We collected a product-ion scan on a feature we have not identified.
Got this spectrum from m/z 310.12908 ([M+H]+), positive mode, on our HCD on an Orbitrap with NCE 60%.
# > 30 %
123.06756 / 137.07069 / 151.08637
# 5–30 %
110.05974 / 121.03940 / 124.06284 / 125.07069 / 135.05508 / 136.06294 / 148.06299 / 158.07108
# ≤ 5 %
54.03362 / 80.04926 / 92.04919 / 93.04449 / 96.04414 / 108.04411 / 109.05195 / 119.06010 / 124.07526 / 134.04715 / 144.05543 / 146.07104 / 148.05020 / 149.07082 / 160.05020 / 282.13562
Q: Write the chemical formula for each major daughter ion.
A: 158.07108 C9H8N3+, 151.08637 C8H11N2O+, 148.06299 C8H8N2O+, 137.07069 C7H9N2O+, 121.03940 C6H5N2O+
Q: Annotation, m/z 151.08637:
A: C8H11N2O+
Q: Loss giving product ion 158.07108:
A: C7H8N2O2
Q: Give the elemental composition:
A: C16H15N5O2
Q: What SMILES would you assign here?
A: N1(c2ccnc(OC)c2)CCN(c2ccc(C#N)cn2)CC1=O
